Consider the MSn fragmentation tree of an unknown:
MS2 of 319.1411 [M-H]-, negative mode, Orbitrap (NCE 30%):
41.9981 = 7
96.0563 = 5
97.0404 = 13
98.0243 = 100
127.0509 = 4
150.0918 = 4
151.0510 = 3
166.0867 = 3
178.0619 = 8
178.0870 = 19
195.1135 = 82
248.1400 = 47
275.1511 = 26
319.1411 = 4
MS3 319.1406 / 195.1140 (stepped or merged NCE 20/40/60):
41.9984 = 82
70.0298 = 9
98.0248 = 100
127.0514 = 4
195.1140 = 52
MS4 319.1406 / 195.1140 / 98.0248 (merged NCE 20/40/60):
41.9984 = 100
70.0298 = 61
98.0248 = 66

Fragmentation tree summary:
C15H19N4O4-, minus C5H4N2O2 gives C10H15N2O2-, minus C6H11N gives C4H4NO2-
Anyone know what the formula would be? C15H20N4O4. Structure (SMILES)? O=C(O)Cn1cc(NC(=O)C2CC(=O)N(C3CCCC3)C2)cn1.
